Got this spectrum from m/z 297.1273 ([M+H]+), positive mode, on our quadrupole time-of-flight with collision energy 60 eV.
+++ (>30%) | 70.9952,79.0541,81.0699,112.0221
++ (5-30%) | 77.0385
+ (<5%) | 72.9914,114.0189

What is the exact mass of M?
296.1195
Possible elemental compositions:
C14H17F5O (+0.2 ppm), C12H14F2N6O (+1.0 ppm), C14H20N2O3S (+1.9 ppm), C13H23Cl2FN2 (-7.5 ppm), C14H17FN2O4 (+9.4 ppm); 33 CHNOPSFCl formulas within 10 ppm
State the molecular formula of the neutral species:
C14H20N2O3S
Formula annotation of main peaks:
112.0221 C5H6NS+; 81.0699 C6H9+; 79.0541 C6H7+; 77.0385 C6H5+
Name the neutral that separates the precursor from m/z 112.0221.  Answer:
C9H15NO3
Enter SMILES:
Cc1nc(CN(C)C(=O)C2CCCC(C(=O)O)C2)cs1
